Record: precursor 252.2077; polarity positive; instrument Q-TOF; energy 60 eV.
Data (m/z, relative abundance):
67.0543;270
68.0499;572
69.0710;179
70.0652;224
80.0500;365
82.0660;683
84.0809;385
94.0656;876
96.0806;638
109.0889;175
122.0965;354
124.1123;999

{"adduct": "[M+H]+", "neutral_mass": "251.1998", "precursor_ion": "C14H26N3O+", "fragments": "124.1123 C8H14N+; 96.0806 C6H10N+; 94.0656 C6H8N+; 82.0660 C5H8N+; 68.0499 C4H6N+", "diagnostic_ions": "84.0809 = tetrahydropyridinium (piperidine type)", "formula": "C14H25N3O", "rdbe": "4", "groups": "tertiary amine; urea; piperidine", "name": "3-cyclopentyl-1-[1-(prop-2-en-1-yl)piperidin-4-yl]urea", "smiles": "C=CCN1CCC(NC(=O)NC2CCCC2)CC1"}
